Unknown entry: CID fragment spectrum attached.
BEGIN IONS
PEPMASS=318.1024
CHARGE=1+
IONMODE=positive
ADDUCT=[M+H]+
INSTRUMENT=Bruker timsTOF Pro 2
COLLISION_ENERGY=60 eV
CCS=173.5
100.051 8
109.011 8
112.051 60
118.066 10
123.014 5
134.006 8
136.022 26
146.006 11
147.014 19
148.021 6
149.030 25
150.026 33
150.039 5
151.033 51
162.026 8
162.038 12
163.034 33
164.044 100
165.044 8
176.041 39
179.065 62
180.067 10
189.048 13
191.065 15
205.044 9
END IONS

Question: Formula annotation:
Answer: C14H15N5O2S
Question: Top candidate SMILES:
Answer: CCc1ccc2nc(NC(=O)Cn3ncn(C)c3=O)sc2c1
